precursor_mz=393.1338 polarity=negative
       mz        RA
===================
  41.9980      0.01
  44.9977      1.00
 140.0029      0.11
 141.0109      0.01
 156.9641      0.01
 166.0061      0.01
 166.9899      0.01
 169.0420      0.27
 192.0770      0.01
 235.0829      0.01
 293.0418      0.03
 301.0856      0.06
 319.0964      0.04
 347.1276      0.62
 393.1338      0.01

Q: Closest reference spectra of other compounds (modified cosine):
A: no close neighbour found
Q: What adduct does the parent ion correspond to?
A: [M+HCOO]-
Q: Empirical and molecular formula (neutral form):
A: C17H21ClN4O2
Q: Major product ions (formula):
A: 347.1276 C17H20ClN4O2-; 301.0856 C15H14ClN4O-; 169.0420 C9H10ClO-
Q: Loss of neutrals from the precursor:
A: CH2O2 (formic acid from the adduct) to 347.1276
Q: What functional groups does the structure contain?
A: amide; benzene ring; aryl chloride
Q: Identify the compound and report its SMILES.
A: Cn1nnc2c1CC(NC(=O)Cc1cccc(Cl)c1OCC)CC2
Q: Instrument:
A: Orbitrap ID-X
Q: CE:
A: NCE 15/20/60 merged
